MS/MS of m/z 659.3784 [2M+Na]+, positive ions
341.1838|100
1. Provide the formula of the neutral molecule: C18H26N2O3
2. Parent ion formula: C36H52N4NaO6+
3. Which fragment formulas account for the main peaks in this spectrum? 341.1838 C18H26N2NaO3+
4. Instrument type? Bruker timsTOF Pro 2
5. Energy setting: 20 eV
6. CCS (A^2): 272.4
